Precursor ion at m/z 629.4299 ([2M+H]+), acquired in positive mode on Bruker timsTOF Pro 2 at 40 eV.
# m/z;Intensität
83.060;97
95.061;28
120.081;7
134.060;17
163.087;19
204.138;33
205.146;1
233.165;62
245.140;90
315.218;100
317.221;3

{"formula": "C18H26N4O", "fragments": "315.218 C18H27N4O+; 245.140 C13H17N4O+; 233.165 C14H21N2O+; 204.138 C13H18NO+; 83.060 C4H7N2+", "groups": "amide, aniline nitrogen, benzene ring, pyrazole", "smiles": "CC(C)C(C)Nc1cccc(C(=O)NCc2cnn(C)c2)c1C"}
